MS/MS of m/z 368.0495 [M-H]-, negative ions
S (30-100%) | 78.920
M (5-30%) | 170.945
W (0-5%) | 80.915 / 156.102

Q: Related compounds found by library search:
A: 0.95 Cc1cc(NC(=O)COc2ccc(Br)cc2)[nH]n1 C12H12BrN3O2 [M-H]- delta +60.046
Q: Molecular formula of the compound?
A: C16H20BrNO4
Q: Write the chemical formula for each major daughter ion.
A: 170.945 C6H4BrO-, 156.102 C8H14NO2-, 78.920 Br-
Q: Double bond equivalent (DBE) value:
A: 7
Q: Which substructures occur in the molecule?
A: carboxylic acid; amide; benzene ring; piperidine; aryl bromide
Q: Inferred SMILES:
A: C(CC1CCCN(C(=O)COc2cccc(Br)c2)C1)C(=O)O
Q: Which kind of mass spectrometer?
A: Bruker timsTOF Pro 2
Q: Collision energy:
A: 60 eV
Q: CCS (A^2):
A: 181.2
